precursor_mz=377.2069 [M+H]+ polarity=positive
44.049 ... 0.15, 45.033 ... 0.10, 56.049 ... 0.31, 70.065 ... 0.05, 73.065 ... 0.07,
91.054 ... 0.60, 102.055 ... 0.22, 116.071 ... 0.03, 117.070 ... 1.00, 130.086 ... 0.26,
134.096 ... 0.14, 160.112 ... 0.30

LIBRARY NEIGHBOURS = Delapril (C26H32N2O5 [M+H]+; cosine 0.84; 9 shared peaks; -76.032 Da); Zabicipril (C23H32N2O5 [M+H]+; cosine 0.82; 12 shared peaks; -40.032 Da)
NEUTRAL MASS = 376.1998
FORMULA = C20H28N2O5
FRAGMENTS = 160.112 C11H14N+, 130.086 C6H12NO2+, 117.070 C9H9+, 91.054 C7H7+, 56.049 C3H6N+
CLASS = Organic acids and derivatives > Carboxylic acids and derivatives > Amino acids, peptides, and analogues
GROUPS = carboxylic acid, ester, amide, secondary amine, benzene ring, pyrrolidine
SMILES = CCOC(=O)C(CCc1ccccc1)NC(C)C(=O)N1CCCC1C(=O)O
NAME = enalapril
INSTRUMENT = Orbitrap ID-X
COLLISION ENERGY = NCE 60
